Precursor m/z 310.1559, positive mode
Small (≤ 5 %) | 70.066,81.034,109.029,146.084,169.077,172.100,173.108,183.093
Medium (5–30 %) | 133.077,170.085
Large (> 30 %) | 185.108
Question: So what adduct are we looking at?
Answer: [M+H]+
Question: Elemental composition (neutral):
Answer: C18H19N3O2
Question: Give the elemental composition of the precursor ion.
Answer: C18H20N3O2+
Question: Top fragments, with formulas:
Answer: 185.108 C12H13N2+, 183.093 C12H11N2+, 170.085 C11H10N2+, 133.077 C8H9N2+, 70.066 C4H8N+
Question: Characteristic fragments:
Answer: 70.066 = pyrrolinium (proline/pyrrolidine immonium)
Question: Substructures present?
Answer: amide; benzene ring; pyrrolidine; furan; imidazole
Question: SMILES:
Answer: Cc1ccc2[nH]c(C3CCCN3C(=O)Cc3ccoc3)nc2c1
Question: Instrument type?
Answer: Bruker timsTOF Pro 2
Question: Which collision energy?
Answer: 40 eV
Question: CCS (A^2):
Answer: 174.9
